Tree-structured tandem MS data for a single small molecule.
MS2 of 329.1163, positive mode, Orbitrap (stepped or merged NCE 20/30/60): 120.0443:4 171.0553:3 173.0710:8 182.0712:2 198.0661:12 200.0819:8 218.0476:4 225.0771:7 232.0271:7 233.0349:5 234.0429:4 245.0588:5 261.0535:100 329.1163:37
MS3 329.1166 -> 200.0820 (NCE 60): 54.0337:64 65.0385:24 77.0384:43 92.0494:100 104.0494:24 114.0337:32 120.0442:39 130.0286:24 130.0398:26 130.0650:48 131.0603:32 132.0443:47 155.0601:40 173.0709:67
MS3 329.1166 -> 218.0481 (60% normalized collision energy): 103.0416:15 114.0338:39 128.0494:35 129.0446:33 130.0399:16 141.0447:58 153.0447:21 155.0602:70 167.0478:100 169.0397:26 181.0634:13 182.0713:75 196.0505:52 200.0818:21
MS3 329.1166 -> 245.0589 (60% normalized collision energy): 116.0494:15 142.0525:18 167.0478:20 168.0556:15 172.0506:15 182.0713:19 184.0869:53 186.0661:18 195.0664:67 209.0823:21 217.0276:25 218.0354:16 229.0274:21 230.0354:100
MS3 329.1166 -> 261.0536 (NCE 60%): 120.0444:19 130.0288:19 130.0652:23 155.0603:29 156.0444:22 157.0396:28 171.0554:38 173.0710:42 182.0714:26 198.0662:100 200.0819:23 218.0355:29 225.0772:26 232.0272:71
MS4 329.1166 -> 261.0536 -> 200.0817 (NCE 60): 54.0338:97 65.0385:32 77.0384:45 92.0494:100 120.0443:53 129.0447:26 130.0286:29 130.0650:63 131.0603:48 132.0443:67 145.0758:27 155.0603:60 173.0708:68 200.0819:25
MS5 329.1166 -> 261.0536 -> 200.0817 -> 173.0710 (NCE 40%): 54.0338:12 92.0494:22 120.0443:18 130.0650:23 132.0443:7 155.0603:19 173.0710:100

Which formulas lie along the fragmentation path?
C17H18ClN4O+ -(C6H8ClN)-> C11H10N3O+
C17H18ClN4O+ -(C6H9NO)-> C11H9ClN3+
C17H18ClN4O+ -(C5H8O)-> C12H10ClN4+
C17H18ClN4O+ -(C5H8)-> C12H10ClN4O+ -(CClN)-> C11H10N3O+ -(CHN)-> C10H9N2O+
Adduct	[M+H]+
Formula	C17H17ClN4O
Smiles	c12nc(Cl)ncc1N(C)C(=O)c1ccccc1N2C1CCCC1
